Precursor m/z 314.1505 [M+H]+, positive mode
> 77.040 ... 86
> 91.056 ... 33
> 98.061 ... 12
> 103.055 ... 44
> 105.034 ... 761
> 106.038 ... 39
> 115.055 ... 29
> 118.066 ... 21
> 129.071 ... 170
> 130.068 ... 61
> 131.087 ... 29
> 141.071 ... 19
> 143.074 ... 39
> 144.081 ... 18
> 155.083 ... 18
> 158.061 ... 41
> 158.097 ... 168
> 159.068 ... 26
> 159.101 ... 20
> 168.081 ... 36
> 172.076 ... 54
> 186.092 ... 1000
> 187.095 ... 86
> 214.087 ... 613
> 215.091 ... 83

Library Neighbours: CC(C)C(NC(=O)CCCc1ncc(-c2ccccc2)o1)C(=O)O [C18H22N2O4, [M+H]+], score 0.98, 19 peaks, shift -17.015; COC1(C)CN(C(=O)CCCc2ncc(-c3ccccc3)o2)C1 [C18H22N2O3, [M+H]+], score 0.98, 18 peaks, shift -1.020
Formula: C17H19N3O3
Fragments: 214.087 C13H12NO2+; 186.092 C12H12NO+; 172.076 C11H10NO+; 158.097 C11H12N+; 158.061 C10H8NO+; 143.074 C10H9N+; 130.068 C9H8N+; 77.040 C6H5+
Smiles: O=C1CN(C(=O)CCCc2ncc(-c3ccccc3)o2)CCN1
Instrument: Bruker timsTOF Pro 2
Collision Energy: 40 eV
Ccs: 180.9
